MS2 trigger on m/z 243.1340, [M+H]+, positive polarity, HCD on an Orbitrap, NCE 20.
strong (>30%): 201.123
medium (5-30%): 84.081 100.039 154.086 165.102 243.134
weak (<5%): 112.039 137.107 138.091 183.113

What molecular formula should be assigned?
C11H18N2O4
Classification:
Carboxylic acids and derivatives / Carboxylic acid derivatives
Predicted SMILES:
CC(=O)N(O)CCCCCN1C(=O)CCC1=O
Which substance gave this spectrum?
UNII-73HDP58ZFK
